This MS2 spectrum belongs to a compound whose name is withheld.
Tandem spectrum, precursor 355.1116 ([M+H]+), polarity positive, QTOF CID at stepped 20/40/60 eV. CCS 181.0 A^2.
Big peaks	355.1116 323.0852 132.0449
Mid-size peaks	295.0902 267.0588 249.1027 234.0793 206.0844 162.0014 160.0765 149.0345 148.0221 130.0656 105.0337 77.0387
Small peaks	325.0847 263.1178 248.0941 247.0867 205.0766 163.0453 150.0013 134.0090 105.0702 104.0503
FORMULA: C19H18N2O3S
SMILES: COC(=O)CSc1nc2ccccc2c(=O)n1-c1cc(C)ccc1C
